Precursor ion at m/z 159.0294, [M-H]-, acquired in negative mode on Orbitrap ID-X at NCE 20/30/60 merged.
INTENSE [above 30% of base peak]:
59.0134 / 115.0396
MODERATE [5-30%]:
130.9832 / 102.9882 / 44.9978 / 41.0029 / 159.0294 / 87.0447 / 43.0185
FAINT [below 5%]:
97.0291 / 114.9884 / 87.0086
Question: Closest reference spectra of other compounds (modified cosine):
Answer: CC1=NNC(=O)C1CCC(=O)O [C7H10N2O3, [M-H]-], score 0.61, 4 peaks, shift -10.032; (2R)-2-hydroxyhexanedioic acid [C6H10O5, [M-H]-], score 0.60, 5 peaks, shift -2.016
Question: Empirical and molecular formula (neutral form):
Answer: C6H8O5
Question: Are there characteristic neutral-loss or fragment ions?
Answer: 59.0134 = acetate or sugar cross-ring ion
Question: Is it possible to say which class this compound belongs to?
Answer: Medium-chain keto acids and derivatives
Question: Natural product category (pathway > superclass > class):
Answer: Fatty acids > Fatty Acids and Conjugates > Dicarboxylic acids
Question: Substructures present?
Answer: carboxylic acid; ketone
Question: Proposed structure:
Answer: O=C(O)CCCC(=O)C(=O)O
Question: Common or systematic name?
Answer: 2-Oxoadipic acid
Question: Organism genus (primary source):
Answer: Homo
